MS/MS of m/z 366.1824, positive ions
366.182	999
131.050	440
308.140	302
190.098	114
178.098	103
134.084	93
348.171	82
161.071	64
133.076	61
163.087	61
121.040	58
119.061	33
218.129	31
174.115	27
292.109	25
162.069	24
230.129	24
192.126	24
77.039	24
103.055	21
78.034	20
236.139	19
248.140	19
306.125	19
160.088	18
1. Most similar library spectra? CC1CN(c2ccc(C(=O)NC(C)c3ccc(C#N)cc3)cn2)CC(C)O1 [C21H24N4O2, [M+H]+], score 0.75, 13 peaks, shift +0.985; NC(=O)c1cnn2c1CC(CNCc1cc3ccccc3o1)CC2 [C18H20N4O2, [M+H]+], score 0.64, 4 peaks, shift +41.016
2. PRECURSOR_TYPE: [M+H]+
3. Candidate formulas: C14H23N9OS (+1.4 ppm), C21H23N3O3 (+3.2 ppm), C21H23F4N (-4.2 ppm), C16H29FNO5P (-4.4 ppm); 54 CHNOPSFCl formulas within 10 ppm
4. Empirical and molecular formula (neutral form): C21H23N3O3
5. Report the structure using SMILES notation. CC1CN(c2ccc(C(=O)NCc3cc4ccccc4o3)cn2)CC(C)O1
6. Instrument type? Bruker timsTOF Pro 2
7. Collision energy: 20/40/60 eV combined
8. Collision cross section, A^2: 203.8
